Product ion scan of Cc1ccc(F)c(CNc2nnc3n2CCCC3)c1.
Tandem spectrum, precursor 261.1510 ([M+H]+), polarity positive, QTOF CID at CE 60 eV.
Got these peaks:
Big peaks, above 30% of base peak: m/z 77.0395 [C6H5+] 103.0550 [C8H7+] 123.0614 [C8H8F+]
Mid-size peaks, 5-30%: m/z 97.0461 [C6H6F+] 101.0392 [C8H5+] 102.0469 121.0455 [C8H6F+] 137.0825 [C6H9N4+]
